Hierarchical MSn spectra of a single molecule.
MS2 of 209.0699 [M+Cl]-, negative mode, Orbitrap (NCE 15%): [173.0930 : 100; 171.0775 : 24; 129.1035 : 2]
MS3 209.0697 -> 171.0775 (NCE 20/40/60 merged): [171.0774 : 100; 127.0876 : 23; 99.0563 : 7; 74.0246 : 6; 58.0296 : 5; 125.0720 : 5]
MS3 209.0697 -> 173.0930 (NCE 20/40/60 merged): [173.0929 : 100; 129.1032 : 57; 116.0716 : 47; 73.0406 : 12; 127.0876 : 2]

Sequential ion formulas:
C7H14ClN2O3- -(ClH3)-> C7H11N2O3-
C7H14ClN2O3- -(ClH)-> C7H13N2O3-
Which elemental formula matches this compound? C7H14N2O3. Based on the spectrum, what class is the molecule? Amino acids, peptides, and analogues. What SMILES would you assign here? CC(C)C(NC(=O)CN)C(=O)O. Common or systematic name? Glycyl-L-valine.
